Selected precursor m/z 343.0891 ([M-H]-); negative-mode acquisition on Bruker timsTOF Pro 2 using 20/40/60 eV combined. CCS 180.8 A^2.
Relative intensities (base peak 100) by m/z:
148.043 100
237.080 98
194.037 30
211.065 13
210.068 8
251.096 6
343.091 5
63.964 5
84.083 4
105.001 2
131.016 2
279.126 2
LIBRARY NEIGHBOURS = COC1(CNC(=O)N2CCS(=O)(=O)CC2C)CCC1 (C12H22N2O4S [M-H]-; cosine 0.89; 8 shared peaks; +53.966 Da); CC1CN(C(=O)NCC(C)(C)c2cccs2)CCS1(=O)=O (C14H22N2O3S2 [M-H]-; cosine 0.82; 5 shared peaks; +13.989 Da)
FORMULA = C15H21ClN2O3S
SMILES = CC1CS(=O)(=O)CCN1C(=O)NCCCc1cccc(Cl)c1
